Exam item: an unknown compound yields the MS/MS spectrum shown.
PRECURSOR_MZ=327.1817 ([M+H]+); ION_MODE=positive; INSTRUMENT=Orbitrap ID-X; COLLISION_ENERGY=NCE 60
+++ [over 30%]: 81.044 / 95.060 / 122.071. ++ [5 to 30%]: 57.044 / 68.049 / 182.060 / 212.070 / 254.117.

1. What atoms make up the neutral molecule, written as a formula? C18H22N4O2
2. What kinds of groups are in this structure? amide; methoxy; aniline nitrogen; benzene ring; pyrimidine
3. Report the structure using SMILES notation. CNc1nc(C)cc(C(=O)N2CCCCc3c(OC)cccc32)n1
